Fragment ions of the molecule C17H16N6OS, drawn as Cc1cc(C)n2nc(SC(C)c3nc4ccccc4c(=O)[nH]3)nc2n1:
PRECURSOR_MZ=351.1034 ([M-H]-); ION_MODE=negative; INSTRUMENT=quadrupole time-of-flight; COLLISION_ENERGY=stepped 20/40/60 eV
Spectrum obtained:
| m/z | rel. int. | ion |
|---|---|---|
| 146.060 | 14 |  |
| 147.068 | 64 | C7H7N4- |
| 171.056 | 33 | C10H7N2O- |
| 172.049 | 2 |  |
| 172.064 | 3 |  |
| 178.030 | 16 |  |
| 179.040 | 2 | C7H7N4S- |
| 179.049 | 2 |  |
| 203.026 | 2 |  |
| 203.031 | 3 |  |
| 351.103 | 100 | C17H15N6OS- |
Collision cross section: 261.1
